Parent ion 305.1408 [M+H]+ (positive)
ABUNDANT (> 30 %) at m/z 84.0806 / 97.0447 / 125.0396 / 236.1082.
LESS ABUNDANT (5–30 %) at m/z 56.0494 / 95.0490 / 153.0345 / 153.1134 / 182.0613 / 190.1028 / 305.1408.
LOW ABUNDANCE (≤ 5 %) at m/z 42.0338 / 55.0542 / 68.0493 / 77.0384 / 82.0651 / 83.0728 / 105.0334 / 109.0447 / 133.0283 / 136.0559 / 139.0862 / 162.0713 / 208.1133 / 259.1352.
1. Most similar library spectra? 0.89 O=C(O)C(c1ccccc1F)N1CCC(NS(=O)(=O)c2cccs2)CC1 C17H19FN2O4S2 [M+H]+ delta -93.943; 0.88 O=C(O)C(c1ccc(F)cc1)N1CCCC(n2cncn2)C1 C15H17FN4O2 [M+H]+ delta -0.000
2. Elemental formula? C15H17FN4O2
3. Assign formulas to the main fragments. 236.1082 C13H15FNO2+; 153.0345 C8H6FO2+; 125.0396 C7H6FO+; 97.0447 C6H6F+; 84.0806 C5H10N+
4. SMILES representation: O=C(O)C(c1ccccc1F)N1CCCC(n2cncn2)C1
5. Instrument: Orbitrap ID-X
6. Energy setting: merged NCE 20/30/60
